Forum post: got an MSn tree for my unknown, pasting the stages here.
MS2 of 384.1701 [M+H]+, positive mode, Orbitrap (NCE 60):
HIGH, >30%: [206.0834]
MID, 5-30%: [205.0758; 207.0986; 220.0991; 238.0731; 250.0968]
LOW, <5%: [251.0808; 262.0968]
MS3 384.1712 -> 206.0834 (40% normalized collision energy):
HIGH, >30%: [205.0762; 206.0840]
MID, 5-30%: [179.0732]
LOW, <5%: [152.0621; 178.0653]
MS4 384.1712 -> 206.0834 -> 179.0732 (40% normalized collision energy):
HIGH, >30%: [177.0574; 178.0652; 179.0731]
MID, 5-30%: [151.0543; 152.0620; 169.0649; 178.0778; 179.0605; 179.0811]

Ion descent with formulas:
C24H22N3O2+ -(C10H12NO2)-> C14H10N2+ -(CHN)-> C13H9N+
Question: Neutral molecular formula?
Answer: C24H21N3O2
Question: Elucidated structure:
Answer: O=C(NC(CO)Cc1ccccc1)c1cc(-c2ccncc2)nc2ccccc12
